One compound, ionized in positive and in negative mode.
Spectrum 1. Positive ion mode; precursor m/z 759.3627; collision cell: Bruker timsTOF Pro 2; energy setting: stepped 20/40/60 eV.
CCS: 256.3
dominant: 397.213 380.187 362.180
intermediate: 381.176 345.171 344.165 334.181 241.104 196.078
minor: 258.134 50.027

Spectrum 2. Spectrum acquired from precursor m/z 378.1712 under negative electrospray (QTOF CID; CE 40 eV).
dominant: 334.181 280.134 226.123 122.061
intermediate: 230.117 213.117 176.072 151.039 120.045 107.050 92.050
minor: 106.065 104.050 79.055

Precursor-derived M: 379.1777 from 759.3627 as [2M+H]+, 379.1785 from 378.1712 as [M-H]-.
1. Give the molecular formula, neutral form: C23H25NO4
2. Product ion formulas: from the [M-H]- precursor, 334.181 C22H24NO2-; 280.134 C18H18NO2-; 226.123 C15H16NO-; 122.061 C7H8NO-; 120.045 C7H6NO-
3. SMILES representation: O=C(Nc1cccc(COCCc2ccccc2)c1)C1CC2(C1)CC2C(=O)O
